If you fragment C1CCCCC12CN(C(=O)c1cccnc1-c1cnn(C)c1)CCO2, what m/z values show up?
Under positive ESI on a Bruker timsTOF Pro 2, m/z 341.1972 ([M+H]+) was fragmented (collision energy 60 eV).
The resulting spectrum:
strong (>30%): 104.050 131.061 133.040 158.072 159.056 186.067
medium (5-30%): 67.054 77.039 90.034 95.086 117.045 129.045 132.045 143.048 145.040 157.064 188.082
weak (<5%): 78.034 141.045 171.043
Collision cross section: 182.2
